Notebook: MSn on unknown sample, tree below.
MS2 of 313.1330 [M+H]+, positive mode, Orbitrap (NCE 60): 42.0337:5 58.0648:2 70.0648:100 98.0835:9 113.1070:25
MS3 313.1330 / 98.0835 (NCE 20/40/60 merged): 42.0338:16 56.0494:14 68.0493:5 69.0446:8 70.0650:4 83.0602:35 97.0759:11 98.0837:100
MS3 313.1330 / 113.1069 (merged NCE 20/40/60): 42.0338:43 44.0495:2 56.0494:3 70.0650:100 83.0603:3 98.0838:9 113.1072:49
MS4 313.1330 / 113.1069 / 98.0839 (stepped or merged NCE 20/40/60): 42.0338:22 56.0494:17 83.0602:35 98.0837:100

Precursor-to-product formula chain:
C13H21N4O3S+, minus C8H11N2O3S gives C5H10N2+
C13H21N4O3S+, minus C7H8N2O3S gives C6H13N2+, minus CH3 gives C5H10N2+
formula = C13H20N4O3S
smiles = CN1CCN(CC(=O)Nc2ccc(S(N)(=O)=O)cc2)CC1
